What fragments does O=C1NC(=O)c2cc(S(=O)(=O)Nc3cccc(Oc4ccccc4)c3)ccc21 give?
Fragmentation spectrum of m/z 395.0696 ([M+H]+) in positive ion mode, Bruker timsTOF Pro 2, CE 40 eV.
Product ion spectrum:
mz,intensity,formula
92.0522,3,
93.0567,2,
127.0573,3,
128.0637,3,
129.0687,5,
129.0718,6,
156.0826,100,
157.0802,4,
158.0976,3,C11H12N+
166.0654,17,C12H8N+
168.0581,8,C12H8O+
168.0798,4,C12H10N+
183.0671,12,
184.0754,32,C12H10NO+
184.0810,12,
185.0843,24,C12H11NO+
